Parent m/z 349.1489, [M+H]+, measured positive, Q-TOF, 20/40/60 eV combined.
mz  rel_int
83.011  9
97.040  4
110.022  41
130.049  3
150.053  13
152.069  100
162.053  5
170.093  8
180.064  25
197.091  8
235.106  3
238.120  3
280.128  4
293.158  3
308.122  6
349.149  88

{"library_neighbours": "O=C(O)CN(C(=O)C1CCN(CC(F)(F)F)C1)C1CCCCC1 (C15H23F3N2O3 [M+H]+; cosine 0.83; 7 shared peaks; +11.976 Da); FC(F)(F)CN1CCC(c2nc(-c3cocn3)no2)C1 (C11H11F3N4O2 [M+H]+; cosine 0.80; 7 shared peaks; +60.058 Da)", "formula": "C14H19F3N4O3", "precursor_ion": "C14H20F3N4O3+", "smiles": "Cc1noc(COC2CN(C(=O)C3CCN(CC(F)(F)F)C3)C2)n1"}
